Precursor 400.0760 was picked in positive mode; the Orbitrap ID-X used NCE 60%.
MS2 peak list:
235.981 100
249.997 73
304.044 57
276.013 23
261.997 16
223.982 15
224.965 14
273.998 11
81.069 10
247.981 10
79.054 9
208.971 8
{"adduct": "[M+H]+", "formula": "C18H18BrN5O", "smiles": "Brc1ccc2nc(N3CCC(COc4cnccn4)CC3)ncc2c1"}
